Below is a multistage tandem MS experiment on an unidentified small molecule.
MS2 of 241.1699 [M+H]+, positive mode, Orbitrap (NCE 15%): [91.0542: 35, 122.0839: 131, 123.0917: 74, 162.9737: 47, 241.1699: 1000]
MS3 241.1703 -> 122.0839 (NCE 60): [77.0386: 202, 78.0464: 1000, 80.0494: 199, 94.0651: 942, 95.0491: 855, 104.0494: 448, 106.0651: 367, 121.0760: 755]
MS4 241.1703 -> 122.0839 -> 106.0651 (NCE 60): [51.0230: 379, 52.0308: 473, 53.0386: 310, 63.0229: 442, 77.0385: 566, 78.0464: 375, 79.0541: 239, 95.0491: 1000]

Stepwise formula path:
C16H21N2+ -(C9H11)-> C7H10N2+ -(H2N)-> C7H8N+
Proposed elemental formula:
C16H20N2
Which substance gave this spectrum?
JSH-23
Top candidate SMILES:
Cc1ccc(NCCCc2ccccc2)c(N)c1
